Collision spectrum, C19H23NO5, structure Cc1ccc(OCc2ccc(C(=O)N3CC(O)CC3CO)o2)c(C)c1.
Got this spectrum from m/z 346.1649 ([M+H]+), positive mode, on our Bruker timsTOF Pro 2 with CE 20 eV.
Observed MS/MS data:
(81.0334 110) C5H5O+
(100.0759 83) C5H10NO+
(114.0554 39) C5H8NO2+
(130.0498 54) C5H8NO3+
(142.0502 764) C6H8NO3+
(180.1029 104) C10H14NO2+
(196.0971 94) C10H14NO3+
(206.0815 44) C11H12NO3+
(207.0902 76) C11H13NO3+
(224.0926 1000) C11H14NO4+
(225.0991 507) C11H15NO4+
(346.1652 296) C19H24NO5+
